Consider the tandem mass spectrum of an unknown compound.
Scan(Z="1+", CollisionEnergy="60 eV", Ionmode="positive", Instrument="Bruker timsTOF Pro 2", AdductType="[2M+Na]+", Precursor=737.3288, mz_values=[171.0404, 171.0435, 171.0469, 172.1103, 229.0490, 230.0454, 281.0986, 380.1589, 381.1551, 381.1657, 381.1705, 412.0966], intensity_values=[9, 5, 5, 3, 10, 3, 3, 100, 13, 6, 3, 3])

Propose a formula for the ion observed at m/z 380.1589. C19H23N3NaO4+
Empirical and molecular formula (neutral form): C19H23N3O4
Give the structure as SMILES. Cc1cc(C(=O)N2CCCC(n3cccn3)C2)cc(C)c1OCC(=O)O
